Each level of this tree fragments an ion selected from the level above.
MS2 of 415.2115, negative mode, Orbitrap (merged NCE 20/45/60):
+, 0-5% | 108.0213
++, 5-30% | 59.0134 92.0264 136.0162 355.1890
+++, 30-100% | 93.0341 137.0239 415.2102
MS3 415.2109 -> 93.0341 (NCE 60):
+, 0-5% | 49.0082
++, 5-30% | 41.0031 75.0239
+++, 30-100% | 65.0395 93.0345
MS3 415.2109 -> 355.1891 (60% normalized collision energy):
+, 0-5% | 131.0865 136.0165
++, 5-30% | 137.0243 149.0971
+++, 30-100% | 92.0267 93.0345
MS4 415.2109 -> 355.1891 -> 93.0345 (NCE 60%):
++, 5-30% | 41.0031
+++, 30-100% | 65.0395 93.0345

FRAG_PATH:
C24H31O6- -(C18H26O5)-> C6H5O-
C24H31O6- -(C2H4O2)-> C22H27O4- -(C16H22O3)-> C6H5O-
adduct: [M-H]-
formula: C24H32O6
smiles: CC(=O)OC1CC(O)(C(C)C)C2C(OC(=O)c3ccc(O)cc3)CC(C)=CCC12C
name: 8-Daucene-2,4,6-triol, O-(4-Hydroxybenzoyl), 2-Ac
